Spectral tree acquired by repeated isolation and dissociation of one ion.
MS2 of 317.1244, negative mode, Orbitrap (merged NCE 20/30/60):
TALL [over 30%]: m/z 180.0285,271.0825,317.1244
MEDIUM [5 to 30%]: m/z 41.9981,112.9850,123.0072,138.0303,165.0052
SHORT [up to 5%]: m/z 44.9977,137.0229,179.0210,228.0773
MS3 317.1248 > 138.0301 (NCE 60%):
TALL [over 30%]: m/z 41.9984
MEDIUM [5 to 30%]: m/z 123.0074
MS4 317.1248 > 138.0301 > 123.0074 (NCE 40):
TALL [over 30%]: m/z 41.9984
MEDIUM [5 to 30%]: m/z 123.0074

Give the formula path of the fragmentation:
C15H17N4O4- -(C10H13NO2)-> C5H4N3O2- -(CH3)-> C4HN3O2-
1. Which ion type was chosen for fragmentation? [M-H]-
2. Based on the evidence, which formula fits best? C15H18N4O4
3. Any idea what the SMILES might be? CCOC(=O)N(C)c1c(N)n(Cc2ccccc2)c(=O)[nH]c1=O
4. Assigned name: ethyl 6-amino-1-benzyl-2,4-dioxo-1,2,3,4-tetrahydro-5-pyrimidinyl(methyl)carbamate
